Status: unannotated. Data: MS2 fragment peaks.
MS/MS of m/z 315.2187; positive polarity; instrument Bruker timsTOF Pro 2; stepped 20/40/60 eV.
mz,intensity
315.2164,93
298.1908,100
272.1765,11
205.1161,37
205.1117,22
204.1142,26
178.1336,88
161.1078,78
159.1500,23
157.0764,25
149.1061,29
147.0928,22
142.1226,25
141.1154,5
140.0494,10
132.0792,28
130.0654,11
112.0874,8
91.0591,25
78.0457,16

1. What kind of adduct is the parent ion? [M+H]+
2. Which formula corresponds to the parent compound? C18H26N4O
3. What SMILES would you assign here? CN(C)c1nccc2c1CN(C(=O)C1CC3CC(N)C3C1)CC2
